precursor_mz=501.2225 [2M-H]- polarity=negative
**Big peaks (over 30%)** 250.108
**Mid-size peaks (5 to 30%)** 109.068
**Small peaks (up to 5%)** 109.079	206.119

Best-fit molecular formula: C13H17NO4. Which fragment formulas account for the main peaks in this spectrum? 250.108 C13H16NO4-; 206.119 C12H16NO2-; 109.068 C7H9O-. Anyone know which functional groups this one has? carboxylic acid; amide; furan. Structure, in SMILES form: CC(C)c1ccoc1C(=O)NC1CC(C(=O)O)C1. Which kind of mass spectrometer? Bruker timsTOF Pro 2. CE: stepped 20/40/60 eV.
